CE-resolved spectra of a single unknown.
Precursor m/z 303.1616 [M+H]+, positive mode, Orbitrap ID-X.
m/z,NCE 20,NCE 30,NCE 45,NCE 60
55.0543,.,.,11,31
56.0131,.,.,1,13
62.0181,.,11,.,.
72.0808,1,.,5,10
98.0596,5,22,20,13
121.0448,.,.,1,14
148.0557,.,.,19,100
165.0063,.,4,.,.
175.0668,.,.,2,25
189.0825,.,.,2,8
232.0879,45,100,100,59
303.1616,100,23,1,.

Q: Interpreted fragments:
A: 232.0879 C12H11FN3O+, 175.0668 C10H8FN2+, 98.0596 C5H8NO+, 72.0808 C4H10N+, 56.0131 C2H2NO+, 55.0543 C4H7+
Q: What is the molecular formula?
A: C16H19FN4O
Q: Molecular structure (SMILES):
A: Cc1nccn1-c1ccc(F)cc1CNC(=O)N1CCCC1
